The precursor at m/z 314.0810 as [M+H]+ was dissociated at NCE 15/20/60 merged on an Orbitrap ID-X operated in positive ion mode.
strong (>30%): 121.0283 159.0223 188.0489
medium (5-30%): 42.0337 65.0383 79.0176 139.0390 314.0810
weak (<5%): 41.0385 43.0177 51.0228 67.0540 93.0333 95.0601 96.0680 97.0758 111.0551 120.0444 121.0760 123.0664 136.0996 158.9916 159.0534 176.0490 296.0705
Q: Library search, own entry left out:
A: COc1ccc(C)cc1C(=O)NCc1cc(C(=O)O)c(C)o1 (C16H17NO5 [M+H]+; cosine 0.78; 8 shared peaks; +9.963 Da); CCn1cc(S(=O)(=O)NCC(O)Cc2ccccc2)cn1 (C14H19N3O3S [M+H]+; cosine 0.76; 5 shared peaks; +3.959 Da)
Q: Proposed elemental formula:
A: C12H15N3O5S
Q: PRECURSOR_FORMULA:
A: C12H16N3O5S+
Q: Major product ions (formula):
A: 188.0489 C6H10N3O2S+, 159.0223 C5H7N2O2S+, 139.0390 C7H7O3+, 121.0283 C7H5O2+, 79.0176 C5H3O+
Q: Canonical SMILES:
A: Cc1n[nH]c(C)c1S(=O)(=O)NCc1cc(C(=O)O)c(C)o1
